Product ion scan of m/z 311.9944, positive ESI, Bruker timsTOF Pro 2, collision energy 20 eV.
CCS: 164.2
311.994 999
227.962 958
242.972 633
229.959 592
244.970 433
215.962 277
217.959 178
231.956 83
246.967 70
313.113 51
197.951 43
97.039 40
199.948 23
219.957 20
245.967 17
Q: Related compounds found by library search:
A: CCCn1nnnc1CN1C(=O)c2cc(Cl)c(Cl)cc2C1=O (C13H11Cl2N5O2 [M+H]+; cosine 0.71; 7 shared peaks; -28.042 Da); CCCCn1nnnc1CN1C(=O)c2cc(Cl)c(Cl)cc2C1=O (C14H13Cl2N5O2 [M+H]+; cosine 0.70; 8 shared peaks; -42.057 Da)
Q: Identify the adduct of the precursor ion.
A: [M+H]+
Q: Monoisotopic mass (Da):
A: 310.9864
Q: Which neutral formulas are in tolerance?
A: C9H8Cl2FN3O4 (-1.5 ppm), C12H7Cl2N3O3 (+2.2 ppm), C10H4Cl2FN7 (-5.8 ppm); 63 CHNOPSFCl formulas within 10 ppm
Q: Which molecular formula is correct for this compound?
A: C12H7Cl2N3O3
Q: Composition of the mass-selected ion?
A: C12H8Cl2N3O3+
Q: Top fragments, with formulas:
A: 227.962 C9H4Cl2NO2+, 215.962 C8H4Cl2NO2+, 197.951 C8H2Cl2NO+
Q: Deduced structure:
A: Cc1noc(CN2C(=O)c3cc(Cl)c(Cl)cc3C2=O)n1
